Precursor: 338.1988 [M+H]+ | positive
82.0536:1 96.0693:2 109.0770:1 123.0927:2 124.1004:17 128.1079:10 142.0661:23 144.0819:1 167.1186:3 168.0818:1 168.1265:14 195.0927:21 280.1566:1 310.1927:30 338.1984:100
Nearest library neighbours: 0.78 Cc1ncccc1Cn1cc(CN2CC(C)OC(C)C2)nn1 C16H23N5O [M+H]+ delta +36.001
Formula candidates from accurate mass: C19H23N5O (+3.7 ppm), C14H29FN3O3P (-4.5 ppm), C16H33ClNO2P (-6.6 ppm); 21 CHNOPSFCl formulas within 10 ppm
Formula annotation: C19H23N5O
What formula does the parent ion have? C19H24N5O+
What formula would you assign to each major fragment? 142.0661 C10H8N+; 128.1079 C7H14NO+
2D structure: CC1CN(Cc2cn(Cc3cnc4ccccc4c3)nn2)CC(C)O1
Instrument: Bruker timsTOF Pro 2
CE: 20 eV
Collision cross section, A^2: 191.6
